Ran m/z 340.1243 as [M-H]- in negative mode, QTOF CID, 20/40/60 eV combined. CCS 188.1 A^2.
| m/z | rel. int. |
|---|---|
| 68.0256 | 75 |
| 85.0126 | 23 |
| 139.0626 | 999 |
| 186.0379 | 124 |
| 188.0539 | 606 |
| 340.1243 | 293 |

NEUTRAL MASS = 341.1310
PRECURSOR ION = C17H18N5OS-
FRAGMENTS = 188.0539 C11H10NS-; 186.0379 C11H8NS-; 139.0626 C5H7N4O-; 68.0256 C2H2N3-
FORMULA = C17H19N5OS
RDBE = 11
GROUPS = amide; benzene ring; thiazole
SMILES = Cc1sc(CCNC(=O)C(C)n2cncn2)nc1-c1ccccc1
